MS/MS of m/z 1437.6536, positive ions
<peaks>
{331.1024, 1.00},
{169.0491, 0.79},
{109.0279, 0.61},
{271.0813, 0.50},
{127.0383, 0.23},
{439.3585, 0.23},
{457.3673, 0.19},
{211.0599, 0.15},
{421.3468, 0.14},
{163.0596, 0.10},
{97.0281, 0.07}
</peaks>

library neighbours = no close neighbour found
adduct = [M+H]+
formula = C67H104O33
fragments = 331.1024 C14H19O9+, 271.0813 C12H15O7+, 211.0599 C10H11O5+, 169.0491 C8H9O4+, 163.0596 C6H11O5+, 127.0383 C6H7O3+, 109.0279 C6H5O2+, 97.0281 C5H5O2+
class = Prenol lipids
smiles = CC(=O)OCC1OC(OC2C(O)COC(OC3C(O)C(C)(C)CC4C5=CCC6C7(C)CCC(OC8OC(C(=O)O)C(O)C(O)C8OC8OC(CO)C(O)C(O)C8OC8OC(CO)C(O)C(O)C8O)C(C)(CO)C7CCC6(C)C5(C)CCC43C)C2O)C(OC(C)=O)C(OC(C)=O)C1OC(C)=O
name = soyasaponin Ab
main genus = Glycine
instrument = Orbitrap ID-X
collision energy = NCE 20
